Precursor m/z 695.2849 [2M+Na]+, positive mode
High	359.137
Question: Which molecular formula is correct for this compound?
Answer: C20H20N2O3
Question: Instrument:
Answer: Bruker timsTOF Pro 2
Question: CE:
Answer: 20 eV
Question: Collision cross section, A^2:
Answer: 248.7
